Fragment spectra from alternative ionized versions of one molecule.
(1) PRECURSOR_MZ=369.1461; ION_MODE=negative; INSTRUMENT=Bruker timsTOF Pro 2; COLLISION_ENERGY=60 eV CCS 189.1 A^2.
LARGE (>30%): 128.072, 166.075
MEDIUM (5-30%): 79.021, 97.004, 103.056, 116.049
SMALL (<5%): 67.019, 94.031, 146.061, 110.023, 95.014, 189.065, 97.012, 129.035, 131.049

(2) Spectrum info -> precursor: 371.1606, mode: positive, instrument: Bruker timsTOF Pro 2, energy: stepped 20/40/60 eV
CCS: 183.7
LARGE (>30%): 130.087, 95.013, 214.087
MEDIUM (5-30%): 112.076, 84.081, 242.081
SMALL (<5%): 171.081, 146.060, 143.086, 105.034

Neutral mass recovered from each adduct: 370.1534 from 369.1461 as [M-H]-, 370.1533 from 371.1606 as [M+H]+.
- Which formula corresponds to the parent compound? C20H22N2O5
- Main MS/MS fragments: from the [M-H]- precursor, 166.075 C8H10N2O2-, 128.072 C6H10NO2-, 116.049 C8H6N-, 103.056 C8H7-, 67.019 C4H3O-
- Proposed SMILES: O=C(NC(Cc1ccccc1)C(=O)N1CCCC(C(=O)O)C1)c1ccco1
